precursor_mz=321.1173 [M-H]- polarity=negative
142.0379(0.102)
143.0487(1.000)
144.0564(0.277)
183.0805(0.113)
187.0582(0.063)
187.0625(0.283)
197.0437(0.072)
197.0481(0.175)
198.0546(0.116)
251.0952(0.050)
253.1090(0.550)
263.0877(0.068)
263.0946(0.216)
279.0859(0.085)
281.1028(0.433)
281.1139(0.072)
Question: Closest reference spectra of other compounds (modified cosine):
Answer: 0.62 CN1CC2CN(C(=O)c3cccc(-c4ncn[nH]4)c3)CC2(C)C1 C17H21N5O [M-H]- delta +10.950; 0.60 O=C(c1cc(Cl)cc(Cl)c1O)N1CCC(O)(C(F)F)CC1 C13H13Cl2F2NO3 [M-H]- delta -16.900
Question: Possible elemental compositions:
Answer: C15H16F2N4O2 (+1.4 ppm), C10H19F5N4S (-1.5 ppm), C18H18N4S (-2.0 ppm), C8H21F2N4O5P (+8.7 ppm); 53 CHNOPSFCl formulas within 10 ppm
Question: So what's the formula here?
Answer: C15H16F2N4O2
Question: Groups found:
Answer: amide, alcohol, benzene ring, piperidine
Question: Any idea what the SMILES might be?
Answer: O=C(c1cccc(-c2ncn[nH]2)c1)N1CCC(O)(C(F)F)CC1
Question: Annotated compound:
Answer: 4-(difluoromethyl)-1-[3-(1H-1,2,4-triazol-5-yl)benzoyl]piperidin-4-ol
Question: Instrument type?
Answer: Bruker timsTOF Pro 2
Question: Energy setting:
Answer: 40 eV
Question: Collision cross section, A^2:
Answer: 177.1
